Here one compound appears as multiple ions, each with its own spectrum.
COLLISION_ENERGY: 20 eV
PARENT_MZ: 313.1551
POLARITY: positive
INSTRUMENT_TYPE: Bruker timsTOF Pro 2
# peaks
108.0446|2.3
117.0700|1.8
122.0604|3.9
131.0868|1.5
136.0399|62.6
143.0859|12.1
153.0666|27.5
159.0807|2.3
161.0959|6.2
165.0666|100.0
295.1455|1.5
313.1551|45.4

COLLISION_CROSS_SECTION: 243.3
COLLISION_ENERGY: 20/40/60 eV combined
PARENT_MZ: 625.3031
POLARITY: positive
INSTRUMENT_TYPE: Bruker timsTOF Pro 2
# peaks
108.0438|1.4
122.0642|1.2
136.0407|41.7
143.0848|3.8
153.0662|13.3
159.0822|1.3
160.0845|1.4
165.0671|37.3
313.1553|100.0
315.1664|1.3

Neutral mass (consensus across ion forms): 312.1478 from 313.1551 as [M+H]+; 312.1479 from 625.3031 as [2M+H]+
Which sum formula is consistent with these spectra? C18H20N2O3
Which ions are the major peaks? from the [M+H]+ precursor, 165.0666 C8H9N2O2+, 161.0959 C11H13O+, 153.0666 C7H9N2O2+, 143.0859 C11H11+, 136.0399 C7H6NO2+
In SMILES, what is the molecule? Cc1cc(C(=O)NCC2CCOC2c2ccccc2)cc(O)n1
